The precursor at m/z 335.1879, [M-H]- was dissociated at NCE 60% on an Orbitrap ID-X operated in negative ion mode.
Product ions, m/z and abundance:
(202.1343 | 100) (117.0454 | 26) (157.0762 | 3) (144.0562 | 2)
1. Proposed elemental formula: C20H24N4O
2. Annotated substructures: urea, benzene ring, imidazole
3. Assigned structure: CCC(C)C(NC(=O)NCc1ccccc1)c1nc2ccccc2[nH]1
